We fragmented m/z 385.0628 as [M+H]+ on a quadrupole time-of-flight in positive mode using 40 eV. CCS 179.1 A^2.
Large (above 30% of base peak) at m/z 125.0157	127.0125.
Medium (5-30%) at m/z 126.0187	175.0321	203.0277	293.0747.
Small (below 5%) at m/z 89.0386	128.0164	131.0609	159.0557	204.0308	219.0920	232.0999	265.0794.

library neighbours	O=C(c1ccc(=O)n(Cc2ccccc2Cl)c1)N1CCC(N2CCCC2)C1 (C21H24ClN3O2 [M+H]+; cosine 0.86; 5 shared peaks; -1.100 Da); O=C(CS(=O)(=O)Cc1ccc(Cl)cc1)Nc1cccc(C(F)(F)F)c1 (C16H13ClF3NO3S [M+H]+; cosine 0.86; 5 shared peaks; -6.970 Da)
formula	C17H13ClN6OS
groups	amide, thioether, benzene ring, pyrimidine, aryl chloride
smiles	c1ccc(Cl)c(CNC(=O)CSc2nc3ccccc3c3nnnn23)c1
name	N-[(2-chlorophenyl)methyl]-2-{[1,2,3,4]tetrazolo[1,5-c]quinazolin-5-ylsulfanyl}acetamide
